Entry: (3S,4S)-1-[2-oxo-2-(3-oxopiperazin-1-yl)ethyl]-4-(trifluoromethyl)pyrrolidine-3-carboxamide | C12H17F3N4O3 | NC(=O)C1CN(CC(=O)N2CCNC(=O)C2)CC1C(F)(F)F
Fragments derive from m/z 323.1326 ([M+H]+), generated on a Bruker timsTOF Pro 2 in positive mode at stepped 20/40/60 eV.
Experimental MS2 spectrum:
82.0653 3 C5H8N+
98.0404 3
109.0267 2 C4H4F3+
130.0465 2 C6H6F2N+
137.0210 5 C5H4F3O+
138.0529 22 C5H7F3N+
150.0530 5 C6H7F3N+
166.0480 34 C6H7F3NO+
178.0481 12 C7H7F3NO+
195.0747 100 C7H10F3N2O+
206.0423 3 C8H7F3NO2+
323.1335 42 C12H18F3N4O3+
